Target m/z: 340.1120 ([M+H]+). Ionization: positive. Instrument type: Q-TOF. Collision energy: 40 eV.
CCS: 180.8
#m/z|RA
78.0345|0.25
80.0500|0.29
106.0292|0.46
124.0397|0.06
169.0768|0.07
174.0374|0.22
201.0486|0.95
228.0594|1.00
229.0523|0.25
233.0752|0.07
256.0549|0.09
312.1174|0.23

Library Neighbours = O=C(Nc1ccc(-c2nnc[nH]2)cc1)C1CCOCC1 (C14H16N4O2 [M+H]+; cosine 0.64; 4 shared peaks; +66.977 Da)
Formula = C18H17N3O2S
Smiles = O=C(c1ccncc1)N(CC1CCCO1)c1nc2ccccc2s1
